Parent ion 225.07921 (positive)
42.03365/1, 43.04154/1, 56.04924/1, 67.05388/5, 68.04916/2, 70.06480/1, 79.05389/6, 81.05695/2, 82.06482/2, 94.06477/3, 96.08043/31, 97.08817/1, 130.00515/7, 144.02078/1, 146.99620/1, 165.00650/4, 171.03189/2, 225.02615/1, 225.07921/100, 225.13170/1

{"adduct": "[M+H]+", "formula": "C11H13ClN2O", "fragments": "130.00515 C5H5ClNO+, 96.08043 C6H10N+, 79.05389 C6H7+, 67.05388 C5H7+", "smiles": "Clc1ccc(OCC2CC3CC3N2)cn1", "name": "Ropanicant", "instrument": "Orbitrap ID-X", "collision_energy": "NCE 20"}
